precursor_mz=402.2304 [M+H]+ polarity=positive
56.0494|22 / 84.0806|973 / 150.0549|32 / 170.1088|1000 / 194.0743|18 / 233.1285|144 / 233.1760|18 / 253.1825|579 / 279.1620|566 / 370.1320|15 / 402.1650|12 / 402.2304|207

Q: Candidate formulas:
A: C21H28FN5O2 (+1.0 ppm), C18H29F2N5O3 (-1.8 ppm), C20H32FNO6 (+4.4 ppm); 30 CHNOPSFCl formulas within 5 ppm
Q: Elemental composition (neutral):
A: C21H28FN5O2
Q: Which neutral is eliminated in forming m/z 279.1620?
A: C7H9NO
Q: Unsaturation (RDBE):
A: 10
Q: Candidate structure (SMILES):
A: C1CC(N(C)c2ncnc(C(C)C)c2F)CN(C(=O)Nc2cccc(OC)c2)C1
Q: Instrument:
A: Orbitrap ID-X
Q: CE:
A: NCE 30
